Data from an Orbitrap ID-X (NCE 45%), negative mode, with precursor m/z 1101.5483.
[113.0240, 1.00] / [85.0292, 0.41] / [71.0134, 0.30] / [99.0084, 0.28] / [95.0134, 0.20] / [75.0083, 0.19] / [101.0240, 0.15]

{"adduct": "[M-H]-", "neutral_mass": "1102.5560", "formula": "C54H86O23", "precursor_ion": "C54H85O23-", "fragments": "113.0240 C5H5O3-; 85.0292 C4H5O2-; 71.0134 C3H3O2-", "class": "Lipids and lipid-like molecules > Prenol lipids > Terpene glycosides", "np_class": "Terpenoids > Triterpenoids", "smiles": "C1(C(=O)O)OC(OC2CCC3(C)C(CCC4(C)C3CC=C3C5CC(C)(C)CCC5(C(=O)OC5OC(CO)C(O)C(O)C5O)CCC34C)C2(C)C)C(OC2OC(CO)C(O)C(O)C2O)C(O)C1OC1OC(C)C(O)C(O)C1O", "reported_from": "Schefflera arboricola"}
